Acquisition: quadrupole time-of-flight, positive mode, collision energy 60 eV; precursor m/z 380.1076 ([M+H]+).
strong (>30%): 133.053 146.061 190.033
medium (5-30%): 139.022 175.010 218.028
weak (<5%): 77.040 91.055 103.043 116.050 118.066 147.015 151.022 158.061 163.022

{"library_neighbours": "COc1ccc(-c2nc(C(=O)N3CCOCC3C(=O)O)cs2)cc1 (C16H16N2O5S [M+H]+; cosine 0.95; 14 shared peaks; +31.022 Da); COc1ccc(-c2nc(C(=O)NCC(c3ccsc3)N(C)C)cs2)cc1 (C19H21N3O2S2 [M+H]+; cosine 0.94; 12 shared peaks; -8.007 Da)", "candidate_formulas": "C15H12F3N7O2 (-0.4 ppm), C13H22F4NO3PS (+2.4 ppm), C20H17N3O3S (+3.3 ppm); 135 CHNOPSFCl formulas within 10 ppm", "formula": "C20H17N3O3S", "precursor_ion": "C20H18N3O3S+", "diagnostic_ions": "91.055 = benzyl/tropylium", "smiles": "COc1ccc(-c2nc(C(=O)N3c4ccccc4CC3C(N)=O)cs2)cc1"}
